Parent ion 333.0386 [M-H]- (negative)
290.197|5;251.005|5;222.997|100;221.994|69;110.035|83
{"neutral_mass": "334.0444", "formula": "C12H10ClF3N4O2", "precursor_ion": "C12H9ClF3N4O2-", "fragments": "221.994 C8H4ClF3NO-, 110.035 C4H4N3O-", "smiles": "Nc1nnc(CCNC(=O)c2cc(Cl)cc(C(F)(F)F)c2)o1", "instrument": "Bruker timsTOF Pro 2", "collision_energy": "20 eV", "ccs": "186.8"}
